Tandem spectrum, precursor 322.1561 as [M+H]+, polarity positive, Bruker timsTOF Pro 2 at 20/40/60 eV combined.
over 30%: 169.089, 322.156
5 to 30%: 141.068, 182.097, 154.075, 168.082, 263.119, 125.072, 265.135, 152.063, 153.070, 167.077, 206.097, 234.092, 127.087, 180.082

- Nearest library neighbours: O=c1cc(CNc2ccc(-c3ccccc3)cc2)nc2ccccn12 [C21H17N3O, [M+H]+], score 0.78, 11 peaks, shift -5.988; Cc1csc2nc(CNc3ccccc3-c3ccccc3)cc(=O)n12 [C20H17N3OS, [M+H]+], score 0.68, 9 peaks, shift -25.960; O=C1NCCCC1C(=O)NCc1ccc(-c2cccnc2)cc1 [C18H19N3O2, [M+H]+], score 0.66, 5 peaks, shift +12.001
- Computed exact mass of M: 321.1477
- Candidate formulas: C19H19N3O2 (+3.4 ppm), C11H23N5O4S (+5.4 ppm), C14H19F4N3O (+7.5 ppm); 33 CHNOPSFCl formulas within 10 ppm
- Formula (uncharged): C19H19N3O2
- Peak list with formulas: 182.097 C13H12N+; 169.089 C12H11N+; 168.082 C12H10N+; 154.075 C7H10N2O2+; 141.068 C6H9N2O2+
- What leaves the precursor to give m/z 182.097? C6H8N2O2
- Present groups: aniline nitrogen; benzene ring; pyrimidine
- Elucidated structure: Cn1c(CNc2ccc(-c3ccccc3)cc2)cc(=O)n(C)c1=O
